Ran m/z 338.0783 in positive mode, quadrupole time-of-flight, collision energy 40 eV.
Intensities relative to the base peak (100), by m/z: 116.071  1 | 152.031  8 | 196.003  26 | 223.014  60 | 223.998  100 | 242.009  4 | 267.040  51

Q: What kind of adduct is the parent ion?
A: [M+H]+
Q: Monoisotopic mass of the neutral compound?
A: 337.0697
Q: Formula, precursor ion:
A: C15H14F2N3O2S+
Q: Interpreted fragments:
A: 267.040 C12H9F2N2OS+; 223.998 C10H4F2NOS+; 223.014 C10H5F2N2S+; 196.003 C9H4F2NS+
Q: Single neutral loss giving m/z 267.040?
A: C3H5NO
Q: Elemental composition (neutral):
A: C15H13F2N3O2S
Q: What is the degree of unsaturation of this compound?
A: 10
Q: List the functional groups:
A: amide; lactam; benzene ring; piperazine; thiazole; aryl fluoride
Q: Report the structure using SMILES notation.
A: c1cc(-c2nc(C(=O)N3CCNC(=O)C3C)cs2)cc(F)c1F
